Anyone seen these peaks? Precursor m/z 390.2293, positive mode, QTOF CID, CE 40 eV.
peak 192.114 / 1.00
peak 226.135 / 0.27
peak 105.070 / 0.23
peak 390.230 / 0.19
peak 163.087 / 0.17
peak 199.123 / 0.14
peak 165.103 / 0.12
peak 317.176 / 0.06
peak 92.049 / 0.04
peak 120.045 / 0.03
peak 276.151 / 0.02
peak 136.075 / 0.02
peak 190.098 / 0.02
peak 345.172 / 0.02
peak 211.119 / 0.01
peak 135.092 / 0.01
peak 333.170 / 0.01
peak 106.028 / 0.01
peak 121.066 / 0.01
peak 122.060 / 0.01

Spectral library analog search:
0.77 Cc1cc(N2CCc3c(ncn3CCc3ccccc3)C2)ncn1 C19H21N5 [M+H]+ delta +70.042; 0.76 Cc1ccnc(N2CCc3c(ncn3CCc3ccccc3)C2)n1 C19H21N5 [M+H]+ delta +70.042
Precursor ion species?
[M+H]+
Q: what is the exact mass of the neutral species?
389.2216
Chemical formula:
C23H27N5O
Precursor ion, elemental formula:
C23H28N5O+
Exercise: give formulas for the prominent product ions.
226.135 C14H16N3+, 192.114 C10H14N3O+, 105.070 C8H9+
Structural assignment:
CN(C)Cc1ccc(C(=O)N2CCc3c(ncn3CCc3ccccc3)C2)cn1
